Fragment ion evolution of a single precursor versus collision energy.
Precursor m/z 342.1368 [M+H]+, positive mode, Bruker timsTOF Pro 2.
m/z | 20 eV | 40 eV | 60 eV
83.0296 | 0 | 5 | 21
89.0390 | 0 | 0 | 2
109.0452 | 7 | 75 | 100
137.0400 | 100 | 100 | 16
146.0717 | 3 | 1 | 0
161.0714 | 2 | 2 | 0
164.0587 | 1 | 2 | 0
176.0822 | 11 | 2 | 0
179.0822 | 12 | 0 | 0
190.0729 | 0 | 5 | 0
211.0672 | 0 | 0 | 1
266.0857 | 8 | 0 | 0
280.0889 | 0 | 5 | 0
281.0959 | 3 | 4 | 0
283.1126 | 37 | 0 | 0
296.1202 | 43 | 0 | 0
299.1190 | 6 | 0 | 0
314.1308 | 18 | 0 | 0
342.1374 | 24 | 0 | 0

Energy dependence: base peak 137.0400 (C8H6FO+) at low CE -> 109.0452 (C7H6F+) at high CE.
- Fragment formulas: 137.0400 C8H6FO+, 109.0452 C7H6F+
- Deduce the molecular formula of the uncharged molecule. C17H16FN5O2
- Compound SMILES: COc1ccc(NC(=O)c2cc(F)ccc2C)cc1-n1nnnc1C
- What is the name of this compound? 5-fluoro-N-[4-methoxy-3-(5-methyl-1H-1,2,3,4-tetrazol-1-yl)phenyl]-2-methylbenzamide
